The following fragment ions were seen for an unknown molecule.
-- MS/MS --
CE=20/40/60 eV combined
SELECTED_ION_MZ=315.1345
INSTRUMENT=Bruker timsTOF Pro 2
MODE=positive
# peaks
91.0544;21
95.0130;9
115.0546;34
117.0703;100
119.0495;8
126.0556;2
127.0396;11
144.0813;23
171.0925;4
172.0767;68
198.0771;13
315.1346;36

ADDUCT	[M+H]+
FORMULA	C17H18N2O4
SMILES	COC(=O)C1(C(=O)NCc2coc(-c3ccc(C)cc3)n2)CC1
